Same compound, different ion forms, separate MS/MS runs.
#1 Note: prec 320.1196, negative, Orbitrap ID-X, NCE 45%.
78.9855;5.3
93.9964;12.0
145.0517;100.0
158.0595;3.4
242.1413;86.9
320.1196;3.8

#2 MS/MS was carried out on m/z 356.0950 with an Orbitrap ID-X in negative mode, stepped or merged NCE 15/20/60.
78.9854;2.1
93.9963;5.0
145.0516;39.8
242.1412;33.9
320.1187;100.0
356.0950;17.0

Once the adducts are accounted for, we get 321.1269 from 320.1196 as [M-H]-, 321.1256 from 356.0950 as [M+Cl]-.
{"formula": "C14H19N5O2S", "fragments": "from the [M+Cl]- precursor, 320.1187 C14H18N5O2S-, 242.1412 C13H16N5-, 145.0516 C7H5N4-, 93.9963 CH4NO2S-", "smiles": "CS(=O)(=O)N1CCC(CNc2ncnc3cnccc23)CC1"}
